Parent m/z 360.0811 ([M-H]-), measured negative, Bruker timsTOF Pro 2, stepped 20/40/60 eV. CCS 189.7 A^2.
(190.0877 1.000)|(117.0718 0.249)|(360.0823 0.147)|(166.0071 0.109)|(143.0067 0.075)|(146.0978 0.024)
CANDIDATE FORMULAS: C19H17ClFNO3 (+0.8 ppm), C10H16N7O6P (-4.4 ppm), C12H14ClF2N7O2 (+5.0 ppm), C9H21Cl2N7O2S (+8.1 ppm), C15H21ClFN3S2 (+9.5 ppm); 110 CHNOPSFCl formulas within 10 ppm
FORMULA: C19H17ClFNO3
FRAGMENTS: 190.0877 C11H12NO2-, 166.0071 C8H5ClNO-, 143.0067 C7H5ClF-
GROUPS: carboxylic acid, amide, benzene ring, pyrrolidine, aryl fluoride, aryl chloride
SMILES: C(C(=O)N1CC(C(=O)O)C(c2ccccc2)C1)c1c(F)cccc1Cl
